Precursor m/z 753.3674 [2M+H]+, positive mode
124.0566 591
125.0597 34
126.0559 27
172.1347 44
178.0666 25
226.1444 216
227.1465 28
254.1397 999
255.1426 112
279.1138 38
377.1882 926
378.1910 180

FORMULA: C20H25FN2O4
PRECURSOR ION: C40H51F2N4O8+
SMILES: C1CC2(CCO1)COCCN(C(=O)C1CC(=O)N(c3ccc(F)cc3)C1)C2
INSTRUMENT: Bruker timsTOF Pro 2
COLLISION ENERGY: 60 eV
CCS: 264.7
